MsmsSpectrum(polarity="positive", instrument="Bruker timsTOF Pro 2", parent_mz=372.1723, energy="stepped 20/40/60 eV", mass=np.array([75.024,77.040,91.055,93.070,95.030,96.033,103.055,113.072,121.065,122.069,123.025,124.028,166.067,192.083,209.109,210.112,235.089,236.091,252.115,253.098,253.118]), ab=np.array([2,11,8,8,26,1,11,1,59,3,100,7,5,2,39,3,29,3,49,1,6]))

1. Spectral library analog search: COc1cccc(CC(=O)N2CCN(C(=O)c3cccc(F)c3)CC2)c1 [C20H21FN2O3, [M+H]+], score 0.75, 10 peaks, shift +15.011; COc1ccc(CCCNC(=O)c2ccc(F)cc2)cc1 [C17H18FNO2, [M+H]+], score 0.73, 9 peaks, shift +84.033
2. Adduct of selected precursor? [M+H]+
3. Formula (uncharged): C20H22FN3O3
4. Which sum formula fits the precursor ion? C20H23FN3O3+
5. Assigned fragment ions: 252.115 C12H15FN3O2+, 235.089 C12H12FN2O2+, 209.109 C11H14FN2O+, 123.025 C7H4FO+, 121.065 C8H9O+, 103.055 C8H7+, 95.030 C6H4F+, 91.055 C7H7+
6. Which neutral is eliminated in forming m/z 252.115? C8H8O
7. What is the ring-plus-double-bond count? 11
8. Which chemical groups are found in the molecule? amide, phenol, urea, benzene ring, piperazine, aryl fluoride
9. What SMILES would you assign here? CC(NC(=O)N1CCN(C(=O)c2cccc(F)c2)CC1)c1cccc(O)c1
